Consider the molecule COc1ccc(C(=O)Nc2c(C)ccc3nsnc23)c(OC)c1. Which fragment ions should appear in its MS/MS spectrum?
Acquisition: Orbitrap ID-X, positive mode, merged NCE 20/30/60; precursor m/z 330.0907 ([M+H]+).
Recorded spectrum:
- 109.0646 0.05 C7H9O+
- 122.0360 0.07 C7H6O2+
- 137.0595 0.04 C8H9O2+
- 165.0545 1.00 C9H9O3+
- 176.0276 0.04 C8H6N3S+
- 282.0333 0.10 C14H8N3O2S+
- 312.0800 0.48 C16H14N3O2S+
- 330.0898 0.08 C16H16N3O3S+
